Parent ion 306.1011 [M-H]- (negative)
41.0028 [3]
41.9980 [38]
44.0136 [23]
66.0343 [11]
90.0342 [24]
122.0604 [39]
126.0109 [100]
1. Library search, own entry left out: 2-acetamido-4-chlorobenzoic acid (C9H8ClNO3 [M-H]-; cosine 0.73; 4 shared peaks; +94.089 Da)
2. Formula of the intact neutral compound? C15H18ClN3O2
3. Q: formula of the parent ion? C15H17ClN3O2-
4. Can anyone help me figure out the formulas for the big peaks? 122.0604 C7H8NO-; 90.0342 C6H4N-; 41.9980 CNO-
5. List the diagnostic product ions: 41.9980 = cyanate
6. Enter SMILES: Cn1cccc1C(O)CCNC(=O)Nc1ccccc1Cl
7. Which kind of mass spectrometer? Orbitrap ID-X
8. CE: NCE 60
